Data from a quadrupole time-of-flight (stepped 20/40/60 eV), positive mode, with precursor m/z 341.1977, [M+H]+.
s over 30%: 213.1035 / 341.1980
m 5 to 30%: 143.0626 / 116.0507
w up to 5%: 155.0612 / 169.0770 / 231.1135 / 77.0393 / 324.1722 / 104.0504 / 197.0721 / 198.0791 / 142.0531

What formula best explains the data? C19H24N4O2. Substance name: (3S,4S)-4-methyl-1-[1-phenyl-5-(propan-2-yl)-1H-pyrazole-3-carbonyl]pyrrolidine-3-carboxamide. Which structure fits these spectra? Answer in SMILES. c1ccc(-n2nc(C(=O)N3CC(C)C(C(N)=O)C3)cc2C(C)C)cc1.
